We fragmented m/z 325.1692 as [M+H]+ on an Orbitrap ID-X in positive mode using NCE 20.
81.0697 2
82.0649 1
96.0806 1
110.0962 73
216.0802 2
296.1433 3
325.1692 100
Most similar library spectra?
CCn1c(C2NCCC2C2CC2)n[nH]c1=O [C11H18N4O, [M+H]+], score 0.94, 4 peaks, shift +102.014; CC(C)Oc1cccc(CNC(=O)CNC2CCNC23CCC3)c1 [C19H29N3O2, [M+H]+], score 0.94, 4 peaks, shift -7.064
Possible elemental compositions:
C15H24N4O2S (-0.2 ppm), C16H30Cl2O2 (-1.1 ppm), C12H22F2N4O4 (+3.1 ppm); 14 CHNOPSFCl formulas within 5 ppm
Which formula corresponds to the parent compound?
C15H24N4O2S
Please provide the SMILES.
O=S(=O)(NC1CCNC12CCC2)c1ccnn1CC1CCC1
